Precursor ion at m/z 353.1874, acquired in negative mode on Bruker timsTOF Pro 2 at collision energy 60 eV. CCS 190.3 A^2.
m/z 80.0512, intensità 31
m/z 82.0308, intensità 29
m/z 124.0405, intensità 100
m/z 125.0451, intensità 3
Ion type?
[M-H]-
Monoisotopic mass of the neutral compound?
354.1943
Formulas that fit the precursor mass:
C21H26N2O3 (+0.9 ppm), C11H24F2N8O3 (+2.1 ppm), C16H26F4N2O2 (+4.6 ppm), C15H31ClN2O5 (+7.1 ppm), C17H30N4S2 (+9.8 ppm); 45 CHNOPSFCl formulas within 10 ppm
Candidate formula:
C21H26N2O3
Annotate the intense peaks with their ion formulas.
124.0405 C6H6NO2-; 82.0308 C4H4NO-; 80.0512 C5H6N-
Name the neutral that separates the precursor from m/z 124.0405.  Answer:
C15H19NO
RDBE:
10
Which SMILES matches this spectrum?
Cc1ccc(C2CCCCN2C(=O)CCn2c(C)cc(O)cc2=O)cc1
